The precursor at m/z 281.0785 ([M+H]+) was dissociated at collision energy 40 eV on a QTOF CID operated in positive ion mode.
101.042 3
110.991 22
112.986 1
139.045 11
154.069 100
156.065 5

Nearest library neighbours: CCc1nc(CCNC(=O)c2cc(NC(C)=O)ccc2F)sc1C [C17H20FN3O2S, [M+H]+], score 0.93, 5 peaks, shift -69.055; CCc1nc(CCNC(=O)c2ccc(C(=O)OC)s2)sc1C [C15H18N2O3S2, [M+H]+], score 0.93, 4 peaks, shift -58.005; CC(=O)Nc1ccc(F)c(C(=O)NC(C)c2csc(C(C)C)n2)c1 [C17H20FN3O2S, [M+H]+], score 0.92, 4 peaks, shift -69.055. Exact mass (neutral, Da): 280.0704. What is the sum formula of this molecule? C13H16N2OS2. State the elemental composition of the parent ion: C13H17N2OS2+. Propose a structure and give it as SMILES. CCc1nc(CCNC(=O)c2cccs2)sc1C.
